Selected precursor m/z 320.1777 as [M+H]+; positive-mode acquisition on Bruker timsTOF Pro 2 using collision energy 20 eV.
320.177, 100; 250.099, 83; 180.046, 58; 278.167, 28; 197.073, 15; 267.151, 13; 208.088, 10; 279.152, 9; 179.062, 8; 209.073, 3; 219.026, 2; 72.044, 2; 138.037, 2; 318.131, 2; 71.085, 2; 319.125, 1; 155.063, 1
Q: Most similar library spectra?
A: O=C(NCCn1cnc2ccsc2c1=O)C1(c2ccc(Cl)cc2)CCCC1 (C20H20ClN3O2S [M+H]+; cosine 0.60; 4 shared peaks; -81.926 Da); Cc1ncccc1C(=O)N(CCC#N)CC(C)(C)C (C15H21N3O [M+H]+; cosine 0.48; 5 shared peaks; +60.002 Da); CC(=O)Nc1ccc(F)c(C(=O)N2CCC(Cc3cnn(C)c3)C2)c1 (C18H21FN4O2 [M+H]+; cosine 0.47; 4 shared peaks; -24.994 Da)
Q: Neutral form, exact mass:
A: 319.1696
Q: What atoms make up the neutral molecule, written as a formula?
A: C17H22FN3O2
Q: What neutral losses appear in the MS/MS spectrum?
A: C2H2O (ketene) to 278.167
Q: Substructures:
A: amide; nitrile; benzene ring; aryl fluoride
Q: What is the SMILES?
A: CC(=O)Nc1ccc(F)c(C(=O)N(CCC#N)CC(C)(C)C)c1
